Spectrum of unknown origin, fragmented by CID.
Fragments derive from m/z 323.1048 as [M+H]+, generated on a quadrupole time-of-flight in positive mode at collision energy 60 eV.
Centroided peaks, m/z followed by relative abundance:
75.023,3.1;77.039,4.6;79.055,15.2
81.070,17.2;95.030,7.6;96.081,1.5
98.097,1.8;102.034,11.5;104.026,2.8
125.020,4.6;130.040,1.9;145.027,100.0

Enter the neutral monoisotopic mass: 322.0963. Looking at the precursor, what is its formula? C13H18F3N2O2S+. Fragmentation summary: 145.027 C7H4F3+, 125.020 C7H3F2+, 81.070 C6H9+, 79.055 C6H7+, 77.039 C6H5+. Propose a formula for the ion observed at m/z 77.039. C6H5+. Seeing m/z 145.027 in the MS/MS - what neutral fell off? C6H14N2O2S. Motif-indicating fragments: 77.039 = phenyl. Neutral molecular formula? C13H17F3N2O2S. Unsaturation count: 5. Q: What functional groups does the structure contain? primary amine; sulfonamide; benzene ring; trifluoromethyl. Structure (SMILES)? NCC1CCCC1NS(=O)(=O)c1ccccc1C(F)(F)F.
